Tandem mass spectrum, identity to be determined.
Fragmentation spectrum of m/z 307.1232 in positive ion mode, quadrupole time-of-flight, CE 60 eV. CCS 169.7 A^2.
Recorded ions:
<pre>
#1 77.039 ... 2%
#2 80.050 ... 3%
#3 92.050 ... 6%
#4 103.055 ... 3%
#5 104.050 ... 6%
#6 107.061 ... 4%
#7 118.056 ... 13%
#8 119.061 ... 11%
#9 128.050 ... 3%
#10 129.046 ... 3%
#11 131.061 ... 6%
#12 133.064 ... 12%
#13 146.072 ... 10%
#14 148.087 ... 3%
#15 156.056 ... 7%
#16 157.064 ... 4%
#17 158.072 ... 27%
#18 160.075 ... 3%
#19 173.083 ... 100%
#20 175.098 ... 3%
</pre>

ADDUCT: [M+H]+
NEUTRAL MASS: 306.1150
PRECURSOR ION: C14H19N4O2S+
FORMULA: C14H18N4O2S
GROUPS: aniline nitrogen, sulfonamide, benzene ring
SMILES: Cn1cnnc1-c1ccccc1NS(=O)(=O)CC1CCC1
NAME: 1-cyclobutyl-N-[2-(4-methyl-4H-1,2,4-triazol-3-yl)phenyl]methanesulfonamide
